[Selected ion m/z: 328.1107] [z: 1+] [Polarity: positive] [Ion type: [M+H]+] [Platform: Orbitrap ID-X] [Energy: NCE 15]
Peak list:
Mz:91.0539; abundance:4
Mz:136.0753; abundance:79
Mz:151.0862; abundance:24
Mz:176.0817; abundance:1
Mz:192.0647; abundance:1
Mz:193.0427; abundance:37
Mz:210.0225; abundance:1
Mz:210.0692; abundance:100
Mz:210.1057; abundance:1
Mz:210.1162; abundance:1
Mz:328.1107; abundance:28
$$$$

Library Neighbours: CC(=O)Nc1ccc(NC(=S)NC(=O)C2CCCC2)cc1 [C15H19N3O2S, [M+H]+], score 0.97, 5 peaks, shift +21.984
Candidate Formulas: C12H18ClN7S (+0.4 ppm), C17H17N3O2S (-2.2 ppm), C10H19F5NO3P (+3.5 ppm); 29 CHNOPSFCl formulas within 5 ppm
Formula: C17H17N3O2S
Diagnostic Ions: 91.0539 = benzyl/tropylium
Smiles: CC(=O)Nc1cccc(NC(=S)NC(=O)Cc2ccccc2)c1
